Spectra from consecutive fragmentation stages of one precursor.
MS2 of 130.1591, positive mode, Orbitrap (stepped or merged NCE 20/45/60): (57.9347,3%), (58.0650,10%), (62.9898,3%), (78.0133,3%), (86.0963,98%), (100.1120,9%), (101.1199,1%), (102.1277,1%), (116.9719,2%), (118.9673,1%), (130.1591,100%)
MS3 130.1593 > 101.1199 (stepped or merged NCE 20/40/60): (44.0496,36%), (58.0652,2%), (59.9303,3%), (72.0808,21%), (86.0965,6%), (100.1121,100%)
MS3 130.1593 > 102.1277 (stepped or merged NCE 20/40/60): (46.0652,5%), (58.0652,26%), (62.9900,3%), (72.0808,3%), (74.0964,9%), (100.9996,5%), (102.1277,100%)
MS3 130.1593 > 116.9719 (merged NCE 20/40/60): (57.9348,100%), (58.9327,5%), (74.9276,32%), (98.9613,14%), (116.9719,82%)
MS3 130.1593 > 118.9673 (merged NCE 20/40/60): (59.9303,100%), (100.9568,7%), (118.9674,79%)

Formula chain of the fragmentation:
C8H20N+ -(C2H5)-> C6H15N+
C8H20N+ -(C2H4)-> C6H16N+
{"adduct": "[M]+", "formula": "C8H20N+", "np_class": "Fatty acids / Fatty acyls / Hydrocarbons", "name": "Tetraethylammonium", "smiles": "CC[N+](CC)(CC)CC", "reported_from": "Allium sativum"}
